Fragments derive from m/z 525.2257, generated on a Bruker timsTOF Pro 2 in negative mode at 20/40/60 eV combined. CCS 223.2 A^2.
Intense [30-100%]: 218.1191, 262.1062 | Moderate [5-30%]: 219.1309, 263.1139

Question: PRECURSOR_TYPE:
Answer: [2M-H]-
Question: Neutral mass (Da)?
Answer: 263.1158
Question: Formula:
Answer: C14H17NO4
Question: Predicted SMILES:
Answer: O=C(O)c1ccc(C(=O)N2CCCC3CCCC32)o1
